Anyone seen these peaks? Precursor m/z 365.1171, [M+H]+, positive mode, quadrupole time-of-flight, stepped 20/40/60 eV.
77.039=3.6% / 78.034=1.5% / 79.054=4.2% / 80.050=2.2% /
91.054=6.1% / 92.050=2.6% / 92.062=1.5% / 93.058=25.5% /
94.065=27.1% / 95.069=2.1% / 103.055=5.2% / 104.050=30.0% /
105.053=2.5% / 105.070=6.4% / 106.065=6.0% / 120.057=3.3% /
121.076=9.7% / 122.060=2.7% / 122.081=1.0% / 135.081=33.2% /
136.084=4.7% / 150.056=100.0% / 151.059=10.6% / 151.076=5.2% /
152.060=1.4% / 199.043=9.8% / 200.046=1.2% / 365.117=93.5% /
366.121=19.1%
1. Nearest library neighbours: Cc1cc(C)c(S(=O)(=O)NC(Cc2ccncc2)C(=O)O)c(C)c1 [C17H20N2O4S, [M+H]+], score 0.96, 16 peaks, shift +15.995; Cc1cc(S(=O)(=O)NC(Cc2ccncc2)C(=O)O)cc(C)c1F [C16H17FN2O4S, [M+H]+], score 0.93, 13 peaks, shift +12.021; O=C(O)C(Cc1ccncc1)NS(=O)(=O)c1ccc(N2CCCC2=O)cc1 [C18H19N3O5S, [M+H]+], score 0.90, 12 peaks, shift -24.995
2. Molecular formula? C17H20N2O5S
3. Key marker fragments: 77.039 = phenyl
4. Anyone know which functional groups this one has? carboxylic acid, methoxy, sulfonamide, benzene ring, pyridine
5. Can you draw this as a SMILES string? c1cnccc1CC(NS(=O)(=O)c1cc(C)c(OC)cc1C)C(=O)O
6. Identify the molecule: 2-(4-methoxy-2,5-dimethylbenzenesulfonamido)-3-(pyridin-4-yl)propanoic acid
